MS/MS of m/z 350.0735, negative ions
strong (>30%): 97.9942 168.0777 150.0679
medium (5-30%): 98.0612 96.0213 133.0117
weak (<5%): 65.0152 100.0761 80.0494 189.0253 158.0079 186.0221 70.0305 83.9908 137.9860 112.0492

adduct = [M-H]-
formula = C16H18ClN3O2S
fragments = 98.0612 C5H8NO-, 97.9942 C3H2N2S-, 65.0152 C3HN2-
smiles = O=C(Nc1ncc(Cc2ccccc2Cl)s1)N1CCCC(O)C1
name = N-{5-[(2-chlorophenyl)methyl]-1,3-thiazol-2-yl}-3-hydroxypiperidine-1-carboxamide
instrument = Bruker timsTOF Pro 2
collision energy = 60 eV
ccs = 188.3
